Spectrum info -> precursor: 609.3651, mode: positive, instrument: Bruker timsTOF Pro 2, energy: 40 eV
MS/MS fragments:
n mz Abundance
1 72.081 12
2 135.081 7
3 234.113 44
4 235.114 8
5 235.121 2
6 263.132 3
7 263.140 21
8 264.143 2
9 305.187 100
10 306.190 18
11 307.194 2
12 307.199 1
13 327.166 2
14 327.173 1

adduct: [2M+H]+
formula: C17H24N2O3
precursor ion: C34H49N4O6+
fragments: 305.187 C17H25N2O3+, 263.140 C14H19N2O3+, 234.113 C13H16NO3+, 135.081 C9H11O+, 72.081 C4H10N+
groups: amide, lactam, methoxy, benzene ring
smiles: COc1ccccc1CCNC(=O)C1CC(=O)N(C(C)C)C1
